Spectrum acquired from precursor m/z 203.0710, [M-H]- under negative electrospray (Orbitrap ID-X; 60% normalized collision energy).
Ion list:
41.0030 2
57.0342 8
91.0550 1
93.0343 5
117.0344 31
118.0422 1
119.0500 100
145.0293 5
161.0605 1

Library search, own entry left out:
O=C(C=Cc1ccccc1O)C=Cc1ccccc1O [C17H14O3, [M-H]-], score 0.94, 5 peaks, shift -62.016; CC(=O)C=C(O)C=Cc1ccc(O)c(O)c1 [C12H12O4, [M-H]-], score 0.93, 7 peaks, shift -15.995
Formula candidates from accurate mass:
C10H14F2S (-0.7 ppm), C12H12O3 (-1.8 ppm), C7H13ClN4O (+2.4 ppm), C7H12F4O2 (+4.6 ppm); 5 CHNOPSFCl formulas within 5 ppm
Predicted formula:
C12H12O3
Any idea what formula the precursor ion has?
C12H11O3-
Number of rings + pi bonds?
7
